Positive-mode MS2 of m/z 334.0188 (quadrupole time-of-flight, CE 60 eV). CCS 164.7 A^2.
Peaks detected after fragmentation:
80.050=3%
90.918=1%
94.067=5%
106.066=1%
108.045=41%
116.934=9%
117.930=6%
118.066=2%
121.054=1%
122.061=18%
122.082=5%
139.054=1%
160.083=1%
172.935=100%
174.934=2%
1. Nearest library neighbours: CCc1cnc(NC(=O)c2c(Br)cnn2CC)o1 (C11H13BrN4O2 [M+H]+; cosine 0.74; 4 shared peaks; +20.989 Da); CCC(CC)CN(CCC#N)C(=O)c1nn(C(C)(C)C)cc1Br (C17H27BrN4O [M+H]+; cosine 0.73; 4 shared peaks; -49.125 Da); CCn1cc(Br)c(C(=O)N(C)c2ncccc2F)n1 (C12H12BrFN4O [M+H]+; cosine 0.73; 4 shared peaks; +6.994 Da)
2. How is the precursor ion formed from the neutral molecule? [M+H]+
3. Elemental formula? C14H12BrN3O2
4. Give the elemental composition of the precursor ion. C14H13BrN3O2+
5. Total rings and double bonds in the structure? 10
6. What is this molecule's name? 4-bromo-N-methyl-N-[4-(prop-2-yn-1-yloxy)phenyl]-1H-pyrazole-5-carboxamide
7. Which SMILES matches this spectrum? C#CCOc1ccc(N(C)C(=O)c2[nH]ncc2Br)cc1
